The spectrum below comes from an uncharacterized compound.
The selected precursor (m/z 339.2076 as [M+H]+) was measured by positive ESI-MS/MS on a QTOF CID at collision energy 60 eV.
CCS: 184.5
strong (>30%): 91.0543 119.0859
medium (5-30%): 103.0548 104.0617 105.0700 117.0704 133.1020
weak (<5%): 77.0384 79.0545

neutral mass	338.1994
precursor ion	C21H27N2O2+
fragments	133.1020 C10H13+; 119.0859 C9H11+; 117.0704 C9H9+; 105.0700 C8H9+; 91.0543 C7H7+
diagnostic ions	91.0543 = benzyl/tropylium, 77.0384 = phenyl
formula	C21H26N2O2
rdbe	10
groups	amide, benzene ring
smiles	CCc1ccc(CCC(=O)NC(C)C(=O)NCc2ccccc2)cc1
